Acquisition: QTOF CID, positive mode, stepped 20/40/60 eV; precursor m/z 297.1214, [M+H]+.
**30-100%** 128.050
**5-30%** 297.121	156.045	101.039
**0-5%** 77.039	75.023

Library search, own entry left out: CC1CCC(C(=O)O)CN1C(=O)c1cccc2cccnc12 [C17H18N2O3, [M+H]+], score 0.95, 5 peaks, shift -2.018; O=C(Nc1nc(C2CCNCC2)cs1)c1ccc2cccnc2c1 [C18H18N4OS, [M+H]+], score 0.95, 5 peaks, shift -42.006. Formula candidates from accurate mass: C17H19ClF2 (-0.7 ppm), C15H15F3N2O (+1.6 ppm), C15H18F2N2S (-5.9 ppm), C11H22FN2O2PS (+5.9 ppm), C10H16N8OS (-9.0 ppm); 35 CHNOPSFCl formulas within 10 ppm. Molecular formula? C15H15F3N2O. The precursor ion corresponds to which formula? C15H16F3N2O+. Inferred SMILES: CCN(CCC(F)(F)F)C(=O)c1ccc2ccccc2n1. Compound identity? N-ethyl-N-(3,3,3-trifluoropropyl)quinoline-2-carboxamide.
